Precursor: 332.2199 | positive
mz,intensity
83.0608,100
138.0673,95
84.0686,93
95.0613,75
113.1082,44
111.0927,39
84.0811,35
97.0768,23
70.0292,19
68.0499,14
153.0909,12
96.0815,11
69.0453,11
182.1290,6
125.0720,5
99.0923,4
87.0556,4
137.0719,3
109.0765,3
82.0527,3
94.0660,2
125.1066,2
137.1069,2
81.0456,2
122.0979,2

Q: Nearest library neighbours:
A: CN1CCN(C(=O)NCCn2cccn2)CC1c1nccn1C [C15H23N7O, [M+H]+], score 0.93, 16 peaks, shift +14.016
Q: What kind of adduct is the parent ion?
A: [M+H]+
Q: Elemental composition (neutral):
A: C16H25N7O
Q: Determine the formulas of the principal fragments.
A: 138.0673 C6H8N3O+; 113.1082 C6H13N2+; 111.0927 C6H11N2+; 97.0768 C5H9N2+; 95.0613 C5H7N2+; 84.0811 C5H10N+; 84.0686 C4H8N2+; 83.0608 C4H7N2+
Q: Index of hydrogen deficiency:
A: 8
Q: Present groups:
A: tertiary amine, urea, piperazine, imidazole, pyrazole
Q: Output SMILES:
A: C(=O)(NCCn1cccn1)N1CCN(CC)C(c2nccn2C)C1
Q: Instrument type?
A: Bruker timsTOF Pro 2
Q: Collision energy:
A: 60 eV
Q: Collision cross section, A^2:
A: 173.7
